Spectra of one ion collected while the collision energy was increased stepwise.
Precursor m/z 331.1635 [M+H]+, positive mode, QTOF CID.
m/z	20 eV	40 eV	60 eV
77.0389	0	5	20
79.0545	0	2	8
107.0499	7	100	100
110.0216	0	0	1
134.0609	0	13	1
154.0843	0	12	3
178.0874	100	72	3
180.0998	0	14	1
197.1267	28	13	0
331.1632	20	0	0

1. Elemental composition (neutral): C16H21F3N2O2
2. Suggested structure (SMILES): CC1(C)CN(CC(F)(F)F)CCN1C(=O)Cc1cccc(O)c1
